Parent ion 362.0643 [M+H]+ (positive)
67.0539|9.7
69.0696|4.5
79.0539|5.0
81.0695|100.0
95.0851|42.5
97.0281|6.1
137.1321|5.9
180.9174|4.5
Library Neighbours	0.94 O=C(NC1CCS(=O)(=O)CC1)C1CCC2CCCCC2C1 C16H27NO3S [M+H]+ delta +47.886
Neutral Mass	361.0573
Formula	C15H20ClNO3S2
Fragments	95.0851 C7H11+, 81.0695 C6H9+, 67.0539 C5H7+
Smiles	O=C(NS(=O)(=O)c1sccc1Cl)C1CCC2CCCCC2C1
Instrument	Orbitrap ID-X
Collision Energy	60% (normalized)
